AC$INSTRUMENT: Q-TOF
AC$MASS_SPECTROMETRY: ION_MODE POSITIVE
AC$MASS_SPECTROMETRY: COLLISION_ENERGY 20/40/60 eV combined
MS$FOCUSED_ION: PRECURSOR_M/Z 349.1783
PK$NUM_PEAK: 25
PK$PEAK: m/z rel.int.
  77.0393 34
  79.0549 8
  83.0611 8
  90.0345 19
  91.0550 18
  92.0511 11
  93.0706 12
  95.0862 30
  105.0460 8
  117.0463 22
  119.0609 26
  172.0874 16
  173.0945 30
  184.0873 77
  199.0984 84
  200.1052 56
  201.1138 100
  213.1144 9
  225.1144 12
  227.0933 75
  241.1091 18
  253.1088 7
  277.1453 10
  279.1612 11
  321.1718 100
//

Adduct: [M+H]+
Formula: C19H20N6O
Fragments: 321.1718 C19H21N4O+; 201.1138 C11H13N4+; 199.0984 C11H11N4+
Smiles: C#CCCC1(CCC(=O)Nc2cccc(-c3nc(C4CC4)n[nH]3)c2)N=N1
